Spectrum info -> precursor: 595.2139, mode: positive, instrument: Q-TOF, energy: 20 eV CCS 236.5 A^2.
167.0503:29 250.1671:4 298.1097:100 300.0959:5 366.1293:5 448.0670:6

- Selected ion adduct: [2M+H]+
- How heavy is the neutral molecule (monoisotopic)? 297.1035
- What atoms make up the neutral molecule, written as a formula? C14H19NO4S
- Formula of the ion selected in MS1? C28H39N2O8S2+
- Top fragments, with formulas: 298.1097 C14H20NO4S+
- Elucidated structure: CCCc1cc(C(=O)N2CCOCC2C(=O)O)sc1C
